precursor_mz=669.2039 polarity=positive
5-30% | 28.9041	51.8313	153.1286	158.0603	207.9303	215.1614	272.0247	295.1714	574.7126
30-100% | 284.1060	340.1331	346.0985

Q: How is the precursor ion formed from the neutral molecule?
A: [2M+Na]+
Q: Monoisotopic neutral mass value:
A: 323.1070
Q: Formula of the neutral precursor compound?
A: C18H14FN3O2
Q: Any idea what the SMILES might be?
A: CN1C(=O)c2[nH]nc(-c3ccccc3O)c2C1c1ccc(F)cc1
Q: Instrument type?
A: Bruker timsTOF Pro 2
Q: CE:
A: stepped 20/40/60 eV
Q: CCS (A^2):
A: 264.4
